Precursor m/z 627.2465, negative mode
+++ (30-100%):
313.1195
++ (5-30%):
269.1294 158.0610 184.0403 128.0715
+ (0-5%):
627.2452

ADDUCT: [2M-H]-
FORMULA: C17H18N2O4
FRAGMENTS: 313.1195 C17H17N2O4-; 269.1294 C16H17N2O2-; 184.0403 C11H6NO2-; 158.0610 C10H8NO-; 128.0715 C6H10NO2-
GROUPS: carboxylic acid; amide; benzene ring; pyridine; piperidine
SMILES: O=C(O)C1CCCN(C(=O)Cn2ccc(=O)c3ccccc32)C1
INSTRUMENT: Bruker timsTOF Pro 2
COLLISION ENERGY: 20/40/60 eV combined
CCS: 239.1
